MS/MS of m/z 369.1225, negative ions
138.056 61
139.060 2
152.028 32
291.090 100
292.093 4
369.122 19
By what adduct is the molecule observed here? [M+HCOO]-. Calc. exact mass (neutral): 324.1241. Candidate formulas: C16H21ClN2O3 (+0.7 ppm), C14H20ClF3N2O (+8.2 ppm), C9H20N6O5S (+8.4 ppm); 48 CHNOPSFCl formulas within 10 ppm. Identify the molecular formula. C16H21ClN2O3. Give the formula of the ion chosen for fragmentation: C17H22ClN2O5-. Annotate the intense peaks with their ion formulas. 291.090 C15H16ClN2O2-; 152.028 C8H7ClN-; 138.056 C7H8NO2-. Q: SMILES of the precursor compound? COCC(NC(=O)NC1C=CC(CO)C1)c1ccc(Cl)cc1. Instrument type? Bruker timsTOF Pro 2. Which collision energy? 20 eV. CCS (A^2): 189.6.
